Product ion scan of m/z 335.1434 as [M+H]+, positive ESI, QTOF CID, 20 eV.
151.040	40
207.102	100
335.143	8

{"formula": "C17H22N2O3S", "fragments": "207.102 C12H15O3+, 151.040 C8H7O3+", "smiles": "COc1cc(C(=O)NCc2nc(C)cs2)ccc1OCC(C)C"}
